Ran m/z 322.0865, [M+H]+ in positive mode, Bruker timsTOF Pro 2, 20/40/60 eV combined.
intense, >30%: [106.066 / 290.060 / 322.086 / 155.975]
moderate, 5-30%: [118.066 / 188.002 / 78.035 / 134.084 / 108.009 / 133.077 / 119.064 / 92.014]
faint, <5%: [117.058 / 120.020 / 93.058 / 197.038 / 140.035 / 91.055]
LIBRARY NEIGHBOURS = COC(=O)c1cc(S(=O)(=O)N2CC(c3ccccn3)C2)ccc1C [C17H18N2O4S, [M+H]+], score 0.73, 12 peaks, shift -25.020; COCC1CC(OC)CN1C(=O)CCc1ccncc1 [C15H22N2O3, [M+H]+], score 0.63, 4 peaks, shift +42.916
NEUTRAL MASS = 321.0783
CANDIDATE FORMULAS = C14H21ClFNS2 (+1.3 ppm), C14H15N3O4S (+2.8 ppm), C9H13ClF5N5 (+3.9 ppm), C9H22Cl2N3O3P (+5.1 ppm); 73 CHNOPSFCl formulas within 10 ppm
FORMULA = C14H15N3O4S
FRAGMENTS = 290.060 C13H12N3O3S+, 188.002 C6H6NO4S+, 155.975 C5H2NO3S+, 134.084 C8H10N2+, 118.066 C8H8N+, 108.009 C5H2NO2+, 106.066 C7H8N+, 78.035 C5H4N+
SMILES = COC(=O)c1cc(S(=O)(=O)N2CC(c3ccccn3)C2)c[nH]1
